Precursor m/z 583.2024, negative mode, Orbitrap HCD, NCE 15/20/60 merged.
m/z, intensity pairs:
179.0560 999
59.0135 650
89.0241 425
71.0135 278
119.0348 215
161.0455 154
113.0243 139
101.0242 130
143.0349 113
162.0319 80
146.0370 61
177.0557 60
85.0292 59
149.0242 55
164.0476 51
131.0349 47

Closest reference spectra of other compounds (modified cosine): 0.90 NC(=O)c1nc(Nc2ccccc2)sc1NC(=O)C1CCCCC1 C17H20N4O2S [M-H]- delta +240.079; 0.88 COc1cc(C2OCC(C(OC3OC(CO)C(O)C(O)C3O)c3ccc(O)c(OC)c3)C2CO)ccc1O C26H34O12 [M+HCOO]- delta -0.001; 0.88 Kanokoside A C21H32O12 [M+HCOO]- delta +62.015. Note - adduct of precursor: [M+HCOO]-. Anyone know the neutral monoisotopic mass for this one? 538.2050. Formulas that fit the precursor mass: C21H35ClN4O10 (0.0 ppm), C26H34O12 (-1.5 ppm), C20H33ClF2N8O3S (-2.0 ppm), C18H32ClF5N8OS (+2.5 ppm); 228 CHNOPSFCl formulas within 5 ppm. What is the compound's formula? C26H34O12. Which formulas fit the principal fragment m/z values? 179.0560 C6H11O6-; 89.0241 C3H5O3-; 59.0135 C2H3O2-. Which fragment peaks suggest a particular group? 113.0243 = hexuronic-acid or hexose ring fragment, 59.0135 = acetate or sugar cross-ring ion. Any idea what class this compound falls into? Organooxygen compounds / Carbohydrates and carbohydrate conjugates. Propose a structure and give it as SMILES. c1(O)cc(C(OC2OC(CO)C(O)C(O)C2O)C(CO)Oc2ccc(C=CCO)cc2OC)ccc1OC.
